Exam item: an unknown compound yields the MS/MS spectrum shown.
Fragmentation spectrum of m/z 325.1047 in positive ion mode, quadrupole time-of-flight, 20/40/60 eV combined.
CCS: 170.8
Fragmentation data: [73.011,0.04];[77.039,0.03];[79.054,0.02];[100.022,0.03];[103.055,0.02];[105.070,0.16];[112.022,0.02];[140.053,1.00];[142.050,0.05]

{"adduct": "[M+H]+", "formula": "C15H20N2O2S2", "smiles": "c1(C(C)(C)NS(=O)(=O)Cc2cccc(C)c2)nc(C)cs1", "name": "N-[2-(4-methyl-1,3-thiazol-2-yl)propan-2-yl]-1-(3-methylphenyl)methanesulfonamide"}
